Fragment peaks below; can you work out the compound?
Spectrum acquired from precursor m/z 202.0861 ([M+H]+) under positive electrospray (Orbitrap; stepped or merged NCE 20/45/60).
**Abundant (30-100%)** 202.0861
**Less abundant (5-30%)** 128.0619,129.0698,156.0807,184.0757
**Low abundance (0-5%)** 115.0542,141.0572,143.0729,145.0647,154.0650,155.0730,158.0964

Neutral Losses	H2O (water) to 184.0757, CO2 (carbon dioxide) to 158.0964, CH2O2 (formic acid (or H2O + CO)) to 156.0807
Formula	C12H11NO2
Smiles	Cc1nc2ccccc2c(C)c1C(=O)O
